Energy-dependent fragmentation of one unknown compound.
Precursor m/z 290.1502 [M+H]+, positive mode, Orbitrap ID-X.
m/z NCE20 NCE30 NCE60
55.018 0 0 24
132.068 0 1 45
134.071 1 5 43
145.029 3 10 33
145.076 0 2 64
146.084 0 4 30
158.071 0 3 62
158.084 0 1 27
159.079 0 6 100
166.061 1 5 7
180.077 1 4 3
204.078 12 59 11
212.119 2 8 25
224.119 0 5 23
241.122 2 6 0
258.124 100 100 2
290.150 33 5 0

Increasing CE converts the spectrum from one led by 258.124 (C14H16N3O2+) to one led by 159.079 (C9H9N3+).
Which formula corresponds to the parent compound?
C15H19N3O3
SMILES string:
COC1C2CC3CN(c4ncc(C)cc4[N+](=O)[O-])C1C3C2
